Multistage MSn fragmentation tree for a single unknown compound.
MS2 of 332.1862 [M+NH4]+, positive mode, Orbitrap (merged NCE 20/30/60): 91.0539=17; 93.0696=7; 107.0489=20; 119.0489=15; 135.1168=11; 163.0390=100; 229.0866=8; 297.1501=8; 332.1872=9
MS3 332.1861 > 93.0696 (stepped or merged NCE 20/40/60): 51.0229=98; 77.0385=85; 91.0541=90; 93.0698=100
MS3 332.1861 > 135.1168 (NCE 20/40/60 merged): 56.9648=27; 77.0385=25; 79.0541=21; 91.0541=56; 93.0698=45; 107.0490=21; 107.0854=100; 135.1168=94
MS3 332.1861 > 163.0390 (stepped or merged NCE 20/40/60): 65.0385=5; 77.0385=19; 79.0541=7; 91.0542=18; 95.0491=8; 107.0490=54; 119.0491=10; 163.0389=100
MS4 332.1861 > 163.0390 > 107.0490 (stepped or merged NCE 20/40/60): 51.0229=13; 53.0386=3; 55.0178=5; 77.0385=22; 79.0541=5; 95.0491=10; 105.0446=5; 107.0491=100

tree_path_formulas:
C19H26NO4+ -(C12H17NO4)-> C7H9+
C19H26NO4+ -(C9H11NO4)-> C10H15+
C19H26NO4+ -(C10H19NO)-> C9H7O3+ -(C2O2)-> C7H7O+
FORMULA	C19H22O4
CLASS	Terpene lactones
NP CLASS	Shikimates and Phenylpropanoids / Coumarins / Simple coumarins
SMILES	c1(OCC=C(C)CC(O)C=C(C)C)ccc2ccc(=O)oc2c1
NAME	Anisocoumarin h
